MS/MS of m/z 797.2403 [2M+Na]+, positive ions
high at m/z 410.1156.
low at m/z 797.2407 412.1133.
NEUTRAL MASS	387.1253
FORMULA	C19H21N3O4S
INSTRUMENT	Bruker timsTOF Pro 2
COLLISION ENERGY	20 eV
CCS	282.6
